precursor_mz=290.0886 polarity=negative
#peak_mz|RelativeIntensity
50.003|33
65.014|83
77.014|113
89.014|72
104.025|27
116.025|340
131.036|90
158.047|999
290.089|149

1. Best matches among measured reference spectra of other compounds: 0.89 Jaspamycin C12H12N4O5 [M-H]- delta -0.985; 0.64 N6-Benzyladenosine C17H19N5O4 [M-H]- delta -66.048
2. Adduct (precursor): [M-H]-
3. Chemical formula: C12H13N5O4
4. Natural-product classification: Carbohydrates; Nucleosides
5. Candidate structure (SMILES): N#Cc1cn(C2OC(CO)C(O)C2O)c2ncnc(N)c12
6. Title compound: Toyocamycin
7. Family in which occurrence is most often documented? Streptomycetaceae
8. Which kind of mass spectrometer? Orbitrap ID-X, MSn scans merged into one pseudo-MS2
9. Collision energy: merged NCE 20/30/40/60
